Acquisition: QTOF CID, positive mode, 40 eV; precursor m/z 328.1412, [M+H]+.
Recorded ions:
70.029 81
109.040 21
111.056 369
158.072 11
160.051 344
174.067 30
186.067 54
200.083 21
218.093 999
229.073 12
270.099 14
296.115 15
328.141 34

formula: C16H17N5O3
groups: amide, methoxy, benzene ring, imidazole, pyrimidine
smiles: COCCn1c(NC(=O)c2cc(OC)ncn2)nc2ccccc21
